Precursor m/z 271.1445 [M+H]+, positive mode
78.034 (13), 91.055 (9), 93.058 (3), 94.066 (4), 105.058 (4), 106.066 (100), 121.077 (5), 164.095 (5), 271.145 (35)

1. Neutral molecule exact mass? 270.1368
2. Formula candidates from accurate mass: C9H18N8S (-1.1 ppm), C16H18N2O2 (+1.5 ppm), C10H20F2N2O4 (-7.0 ppm); 20 CHNOPSFCl formulas within 10 ppm
3. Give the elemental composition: C16H18N2O2
4. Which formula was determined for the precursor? C16H19N2O2+
5. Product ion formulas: 164.095 C9H12N2O+, 121.077 C7H9N2+, 106.066 C7H8N+, 91.055 C7H7+, 78.034 C5H4N+
6. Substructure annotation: amide, benzene ring, pyridine
7. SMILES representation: n1ccccc1CCNC(=O)COc1ccccc1C
8. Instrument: Bruker timsTOF Pro 2
9. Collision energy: stepped 20/40/60 eV
10. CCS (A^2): 166.7
